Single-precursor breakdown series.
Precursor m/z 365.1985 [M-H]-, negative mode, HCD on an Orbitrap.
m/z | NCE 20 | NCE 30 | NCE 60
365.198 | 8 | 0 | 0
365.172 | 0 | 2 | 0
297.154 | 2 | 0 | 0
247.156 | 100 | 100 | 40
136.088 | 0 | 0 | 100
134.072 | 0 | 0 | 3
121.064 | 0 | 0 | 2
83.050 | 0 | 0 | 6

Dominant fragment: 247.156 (C13H19N4O-) at low energy, 136.088 (C7H10N3-) at high energy.
From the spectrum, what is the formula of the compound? C21H26N4O2. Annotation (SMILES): Cn1nc2c(c1NC(=O)C1CCCN(C(=O)Cc3ccccc3)C1)CCC2.
